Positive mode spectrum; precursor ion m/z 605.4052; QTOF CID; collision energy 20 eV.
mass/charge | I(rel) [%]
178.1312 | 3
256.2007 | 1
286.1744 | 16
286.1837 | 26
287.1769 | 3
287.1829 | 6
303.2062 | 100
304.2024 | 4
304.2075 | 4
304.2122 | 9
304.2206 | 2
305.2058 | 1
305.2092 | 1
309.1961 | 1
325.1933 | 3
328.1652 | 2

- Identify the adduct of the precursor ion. [2M+H]+
- What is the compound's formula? C18H26N2O2
- Hydrogen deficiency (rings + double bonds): 7
- Which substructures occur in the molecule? amide; methoxy; primary amine; benzene ring; pyrrolidine
- Canonical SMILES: COc1ccccc1C1CCCN1C(=O)C1CCCC(N)C1
